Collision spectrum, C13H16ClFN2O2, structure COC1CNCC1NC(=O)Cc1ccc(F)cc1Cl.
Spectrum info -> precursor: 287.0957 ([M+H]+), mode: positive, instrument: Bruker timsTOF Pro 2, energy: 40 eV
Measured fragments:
strong (>30%): 143.0064 [C7H5ClF+] 68.0499 [C4H6N+]
medium (5-30%): 188.0282 [C8H8ClFNO+] 117.1026 [C5H13N2O+] 85.0763 [C4H9N2+]
weak (<5%): 100.0762 [C5H10NO+]
